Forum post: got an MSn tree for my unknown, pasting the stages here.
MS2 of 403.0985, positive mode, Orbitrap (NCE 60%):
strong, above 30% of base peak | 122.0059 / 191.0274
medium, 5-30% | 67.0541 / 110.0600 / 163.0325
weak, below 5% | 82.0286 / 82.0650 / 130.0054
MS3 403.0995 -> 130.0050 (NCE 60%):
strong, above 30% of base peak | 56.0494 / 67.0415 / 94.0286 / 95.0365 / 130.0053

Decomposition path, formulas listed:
C19H20ClN4O2S+ -(C14H15N3OS)-> C5H5ClNO+
Question: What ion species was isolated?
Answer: [M+H]+
Question: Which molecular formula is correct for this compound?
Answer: C19H19ClN4O2S
Question: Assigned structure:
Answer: Cn1nc(-c2cccs2)cc1C(=O)N1CCCC(Oc2ccncc2Cl)C1
